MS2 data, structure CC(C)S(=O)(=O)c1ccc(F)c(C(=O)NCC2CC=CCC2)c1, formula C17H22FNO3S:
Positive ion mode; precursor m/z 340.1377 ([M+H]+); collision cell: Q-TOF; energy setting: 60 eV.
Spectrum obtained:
INTENSE (30-100%): 122.017	186.987 | MODERATE (5-30%): 94.022	139.044	165.996	95.086 | FAINT (0-5%): 138.001	93.071	186.002
CCS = 178.2
